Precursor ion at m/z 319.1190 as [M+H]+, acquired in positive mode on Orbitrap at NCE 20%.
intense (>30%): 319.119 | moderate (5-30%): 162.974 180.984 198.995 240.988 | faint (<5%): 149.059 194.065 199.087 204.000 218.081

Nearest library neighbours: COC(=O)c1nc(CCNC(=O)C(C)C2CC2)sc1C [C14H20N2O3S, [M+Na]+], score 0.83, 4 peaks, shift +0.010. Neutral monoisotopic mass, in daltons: 318.1117. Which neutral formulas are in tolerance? C18H14N4O2 (+0.2 ppm), C11H24Cl2N2O4 (+1.3 ppm), C8H20F2N6OS2 (+2.9 ppm), C14H23Cl2F3 (-3.7 ppm); 31 CHNOPSFCl formulas within 5 ppm. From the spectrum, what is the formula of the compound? C18H14N4O2. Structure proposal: CCn1cc(-c2nc(-c3ccncc3)no2)c(=O)c2ccccc21.
